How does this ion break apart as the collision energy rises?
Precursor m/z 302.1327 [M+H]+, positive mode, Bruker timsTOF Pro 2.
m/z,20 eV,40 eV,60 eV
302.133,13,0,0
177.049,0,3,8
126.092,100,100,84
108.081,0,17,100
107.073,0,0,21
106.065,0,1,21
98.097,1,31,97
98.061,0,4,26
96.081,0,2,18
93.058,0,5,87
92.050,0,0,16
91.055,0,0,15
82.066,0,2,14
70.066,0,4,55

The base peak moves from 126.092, C7H12NO+, at the lowest energy to 108.081, C7H10N+, at the highest.
FORMULA: C16H19N3OS
SMILES: CN1CCC(C(=O)Nc2ncc(-c3ccccc3)s2)CC1
NAME: 1-methyl-N-(5-phenyl-1,3-thiazol-2-yl)piperidine-4-carboxamide
